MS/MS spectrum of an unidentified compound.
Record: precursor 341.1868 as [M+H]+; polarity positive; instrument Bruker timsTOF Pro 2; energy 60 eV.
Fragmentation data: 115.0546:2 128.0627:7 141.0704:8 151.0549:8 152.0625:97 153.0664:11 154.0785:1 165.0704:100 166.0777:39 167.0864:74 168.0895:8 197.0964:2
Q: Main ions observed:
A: 167.0864 C13H11+; 166.0777 C13H10+; 165.0704 C13H9+; 152.0625 C12H8+; 151.0549 C12H7+; 141.0704 C11H9+
Q: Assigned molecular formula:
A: C20H24N2O3
Q: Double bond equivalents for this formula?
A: 10
Q: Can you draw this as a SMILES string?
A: COc1cc(-c2ccccc2)ccc1CN1CC(OC)CC1C(N)=O
